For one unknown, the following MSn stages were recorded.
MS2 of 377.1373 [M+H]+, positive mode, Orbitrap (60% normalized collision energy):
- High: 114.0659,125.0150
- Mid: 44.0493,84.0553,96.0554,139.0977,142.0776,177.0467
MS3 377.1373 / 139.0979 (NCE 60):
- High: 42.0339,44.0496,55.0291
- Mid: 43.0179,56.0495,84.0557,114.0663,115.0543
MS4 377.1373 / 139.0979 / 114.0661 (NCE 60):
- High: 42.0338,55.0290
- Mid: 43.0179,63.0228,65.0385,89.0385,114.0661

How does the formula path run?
C18H22ClN4O3+, minus C12H11ClO3 gives C6H11N4+
Q: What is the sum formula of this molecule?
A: C18H21ClN4O3
Q: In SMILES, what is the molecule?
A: Cc1nnc2n1CC(C(=O)O)N(C(=O)CC(C)Cc1ccc(Cl)cc1)C2
